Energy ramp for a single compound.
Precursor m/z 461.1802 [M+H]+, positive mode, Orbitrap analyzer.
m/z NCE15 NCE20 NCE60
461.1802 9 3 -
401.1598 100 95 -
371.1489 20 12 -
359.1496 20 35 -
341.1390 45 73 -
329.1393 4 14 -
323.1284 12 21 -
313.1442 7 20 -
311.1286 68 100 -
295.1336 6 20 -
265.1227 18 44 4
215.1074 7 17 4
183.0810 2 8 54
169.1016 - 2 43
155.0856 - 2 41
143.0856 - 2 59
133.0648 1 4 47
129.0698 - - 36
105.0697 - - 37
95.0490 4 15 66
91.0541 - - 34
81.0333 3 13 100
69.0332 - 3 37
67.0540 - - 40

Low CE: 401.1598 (C22H25O7+) most intense. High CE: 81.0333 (C5H5O+) most intense.
Product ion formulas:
401.1598 C22H25O7+, 371.1489 C21H23O6+, 359.1496 C20H23O6+, 341.1390 C20H21O5+, 329.1393 C19H21O5+, 323.1284 C20H19O4+, 313.1442 C19H21O4+, 311.1286 C19H19O4+
Molecular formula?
C24H28O9
Which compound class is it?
Lipids and lipid-like molecules > Prenol lipids > Terpene lactones
Give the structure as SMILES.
CC(=O)OCC12C(=O)CC(C)C3(CC(c4ccoc4)OC3=O)C1CCC(OC(C)=O)C21CO1
Which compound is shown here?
Teucryeminone
Where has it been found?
Teucrium yemense, Teucrium brevifolium
